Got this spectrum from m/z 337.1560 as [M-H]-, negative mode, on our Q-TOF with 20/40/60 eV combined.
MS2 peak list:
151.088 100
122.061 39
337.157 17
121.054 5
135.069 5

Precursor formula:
C20H21N2O3-
Identify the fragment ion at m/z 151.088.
C8H11N2O-
Loss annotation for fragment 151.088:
C12H10O2
Which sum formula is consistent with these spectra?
C20H22N2O3
Structure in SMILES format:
Cc1cc2occ(CC(=O)NCc3[nH]cc(C)c(=O)c3C)c2cc1C
Compound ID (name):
2-(5,6-dimethyl-1-benzofuran-3-yl)-N-[(3,5-dimethyl-4-oxo-1,4-dihydropyridin-2-yl)methyl]acetamide
